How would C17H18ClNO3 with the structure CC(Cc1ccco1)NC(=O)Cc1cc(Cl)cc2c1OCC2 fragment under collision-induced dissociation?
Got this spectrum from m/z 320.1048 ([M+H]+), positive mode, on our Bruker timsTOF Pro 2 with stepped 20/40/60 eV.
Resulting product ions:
x: [77.0399, 79.0556, 81.0349, 81.0713, 103.0552, 109.0659, 126.0921, 139.0317, 167.0266, 212.0478, 238.0640, 320.1063]
abundance: [7, 16, 11, 34, 8, 100, 4, 19, 99, 55, 8, 6]
assignment: ["C6H5+", "C6H7+", "C5H5O+", "C6H9+", "C8H7+", "C7H9O+", "C7H12NO+", "C8H8Cl+", "C9H8ClO+", "C10H11ClNO2+", "C12H13ClNO2+", "C17H19ClNO3+"]
